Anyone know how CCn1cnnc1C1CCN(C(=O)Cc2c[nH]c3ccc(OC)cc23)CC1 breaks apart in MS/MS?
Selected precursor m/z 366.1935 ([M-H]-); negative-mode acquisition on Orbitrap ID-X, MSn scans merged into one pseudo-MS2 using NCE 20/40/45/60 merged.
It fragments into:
**Minor (<5%)** 118.0299 149.0832 [C7H9N4-] 116.0506 [C8H6N-] 90.0349 [C6H4N-]
**Moderate (5-30%)** 151.0988 [C7H11N4-] 366.1933 [C20H24N5O2-] 351.1698 [C19H21N5O2-] 94.0411 [C4H4N3-]
**Major (>30%)** 144.0454 [C9H6NO-]
